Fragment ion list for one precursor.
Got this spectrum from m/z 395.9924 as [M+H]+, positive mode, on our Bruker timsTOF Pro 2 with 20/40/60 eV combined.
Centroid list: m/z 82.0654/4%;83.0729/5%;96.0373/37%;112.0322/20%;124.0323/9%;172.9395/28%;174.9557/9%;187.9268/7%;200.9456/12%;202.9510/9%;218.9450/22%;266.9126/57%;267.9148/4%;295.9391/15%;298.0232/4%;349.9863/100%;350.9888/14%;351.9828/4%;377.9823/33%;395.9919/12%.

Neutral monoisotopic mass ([M+H]+): 395.9924 - 1.0073 = 394.9851 Da
Allowing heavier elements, C13H15BrFNO5S fits at +3.3 ppm (RDBE 6).
Interpretation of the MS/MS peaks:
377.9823 C13H14BrFNO4S+, loss of water (H2O)
349.9863 C12H14BrFNO3S+, loss of formic acid (or H2O + CO) (CH2O2)
295.9391 C8H8BrFNO3S+, loss of C5H8O2
266.9126 C7H5BrFO3S+, loss of C6H11NO2
174.9557 C6H5BrF+, loss of C7H11NO5S
172.9395 C6H3BrF+, loss of C7H13NO5S
96.0373 C6H5F+, loss of C7H11BrNO5S
Solution: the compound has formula C13H15BrFNO5S and SMILES COc1cc(Br)c(F)cc1S(=O)(=O)N1CCCC(C(=O)O)C1.
